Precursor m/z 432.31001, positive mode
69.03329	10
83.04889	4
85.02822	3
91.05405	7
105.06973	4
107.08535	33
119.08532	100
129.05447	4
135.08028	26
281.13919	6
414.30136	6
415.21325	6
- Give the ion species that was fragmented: [M+H-H2O]+
- Possible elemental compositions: C26H43NO5 (-1.8 ppm), C30H43NS (+3.7 ppm), C22H39N7O3 (+4.1 ppm), C23H44FNO6 (-4.4 ppm); 16 CHNOPSFCl formulas within 5 ppm
- Chemical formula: C26H43NO5
- Formula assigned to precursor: C26H42NO4+
- Chemical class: Bile acids, alcohols and derivatives
- NPClassifier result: Terpenoids / Steroids
- In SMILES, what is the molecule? N(CC(=O)O)C(=O)CCC(C)C1CCC2C3C(O)CC4CC(O)CCC4(C)C3CCC12C
- Organism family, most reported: Hominidae
- MS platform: Orbitrap ID-X
- Energy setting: merged NCE 15/20/60
